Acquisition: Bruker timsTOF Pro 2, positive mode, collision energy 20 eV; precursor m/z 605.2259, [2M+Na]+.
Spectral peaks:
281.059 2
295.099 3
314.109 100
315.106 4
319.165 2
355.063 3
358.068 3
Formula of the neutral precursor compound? C12H16F3N3O2
Formula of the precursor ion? C24H32F6N6NaO4+
IHD? 5
